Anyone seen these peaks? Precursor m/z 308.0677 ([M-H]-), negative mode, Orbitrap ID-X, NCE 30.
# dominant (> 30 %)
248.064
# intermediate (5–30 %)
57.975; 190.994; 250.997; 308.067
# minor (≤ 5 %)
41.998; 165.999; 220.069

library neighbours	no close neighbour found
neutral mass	309.0759
formula	C11H14F3N3O2S
precursor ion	C11H13F3N3O2S-
diagnostic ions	41.998 = cyanate
groups	amide, lactam, thioether, trifluoromethyl
smiles	C1(=O)N2CCSC2=NC1(NC(=O)C(C)(C)C)C(F)(F)F
